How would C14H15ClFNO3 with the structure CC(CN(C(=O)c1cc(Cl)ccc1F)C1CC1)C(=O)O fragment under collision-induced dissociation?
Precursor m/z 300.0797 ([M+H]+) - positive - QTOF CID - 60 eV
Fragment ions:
large (over 30%): 108.9846 128.9909 | medium (5 to 30%): 74.0153 | small (up to 5%): 93.0133 94.0217 147.0002
